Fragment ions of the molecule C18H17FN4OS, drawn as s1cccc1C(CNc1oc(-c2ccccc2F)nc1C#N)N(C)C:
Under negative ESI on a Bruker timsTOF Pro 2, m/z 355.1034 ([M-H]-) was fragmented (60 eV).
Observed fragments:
strong (>30%): 106.005 [C4N3O-]
medium (5-30%): 156.032 [C9H4N2O-] 174.022 201.033 214.041
weak (<5%): 201.038 202.043 [C10H5FN3O-]
